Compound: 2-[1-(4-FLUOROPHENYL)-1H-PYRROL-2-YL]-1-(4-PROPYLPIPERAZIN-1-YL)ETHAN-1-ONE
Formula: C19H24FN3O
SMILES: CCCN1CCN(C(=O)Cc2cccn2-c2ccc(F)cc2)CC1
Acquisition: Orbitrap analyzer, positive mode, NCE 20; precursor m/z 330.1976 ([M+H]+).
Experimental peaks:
129.139;36
155.117;5
174.072;14
202.066;100
245.108;34
271.125;3
287.156;3
330.197;60
